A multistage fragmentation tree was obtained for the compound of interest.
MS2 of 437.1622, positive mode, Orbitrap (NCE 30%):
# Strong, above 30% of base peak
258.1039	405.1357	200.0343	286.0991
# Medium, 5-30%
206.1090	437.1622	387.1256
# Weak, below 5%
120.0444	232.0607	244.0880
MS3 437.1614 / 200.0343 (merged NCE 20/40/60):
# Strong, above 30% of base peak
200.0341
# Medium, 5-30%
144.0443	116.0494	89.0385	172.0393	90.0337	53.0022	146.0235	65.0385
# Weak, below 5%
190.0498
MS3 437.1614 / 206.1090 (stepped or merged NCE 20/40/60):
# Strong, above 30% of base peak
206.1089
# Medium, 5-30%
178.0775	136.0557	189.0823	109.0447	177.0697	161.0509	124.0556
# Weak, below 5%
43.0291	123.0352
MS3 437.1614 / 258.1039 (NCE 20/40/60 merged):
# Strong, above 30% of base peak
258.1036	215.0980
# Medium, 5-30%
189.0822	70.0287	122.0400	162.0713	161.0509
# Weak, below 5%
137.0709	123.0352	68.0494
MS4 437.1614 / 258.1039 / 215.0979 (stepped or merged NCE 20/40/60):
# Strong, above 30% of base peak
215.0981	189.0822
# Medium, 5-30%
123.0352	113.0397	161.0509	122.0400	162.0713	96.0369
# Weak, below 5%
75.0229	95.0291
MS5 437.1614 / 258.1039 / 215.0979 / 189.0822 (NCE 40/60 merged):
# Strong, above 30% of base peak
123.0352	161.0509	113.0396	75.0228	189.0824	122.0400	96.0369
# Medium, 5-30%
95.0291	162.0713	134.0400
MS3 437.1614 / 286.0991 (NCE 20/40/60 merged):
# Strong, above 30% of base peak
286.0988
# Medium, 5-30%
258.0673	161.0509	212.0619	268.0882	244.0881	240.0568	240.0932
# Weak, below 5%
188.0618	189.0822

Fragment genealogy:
C23H22FN4O4+, minus C12H16FN3O gives C11H6NO3+
C23H22FN4O4+, minus C12H9NO4 gives C11H13FN3+
C23H22FN4O4+, minus C9H9NO3 gives C14H13FN3O+, minus CHNO gives C13H12FN2+, minus C2H2 gives C11H10FN2+
C23H22FN4O4+, minus C8H9NO2 gives C15H13FN3O2+
Ion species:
[M+H]+
Give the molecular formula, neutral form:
C23H21FN4O4
Candidate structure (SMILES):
CCc1c(-c2ccc(F)cc2)nn2c1NC(=O)C2CC(=O)Nc1ccccc1C(=O)OC
